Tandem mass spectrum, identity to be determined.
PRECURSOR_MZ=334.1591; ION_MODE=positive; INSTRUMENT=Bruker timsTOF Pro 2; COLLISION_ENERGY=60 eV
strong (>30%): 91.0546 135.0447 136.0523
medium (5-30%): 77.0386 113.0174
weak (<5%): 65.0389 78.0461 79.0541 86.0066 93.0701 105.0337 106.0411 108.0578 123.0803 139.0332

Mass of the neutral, [M+H]+ basis: 334.1591 - 1.0073 = 333.1518 Da
Of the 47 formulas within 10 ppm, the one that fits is C17H23N3O2S (+2.2 ppm, RDBE 8).
So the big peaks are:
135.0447 C8H7O2+, loss of C9H17N3S
113.0174 C4H5N2S+, loss of C13H19NO2
91.0546 C7H7+, loss of C10H17N3O2S; benzyl/tropylium
78.0461 C6H6+, loss of C11H18N3O2S
77.0386 C6H5+, loss of C11H19N3O2S; phenyl
65.0389 C5H5+, loss of C12H19N3O2S
In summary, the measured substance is COc1cccc(CNC2CCN(c3nccs3)CC2)c1OC, of composition C17H23N3O2S.
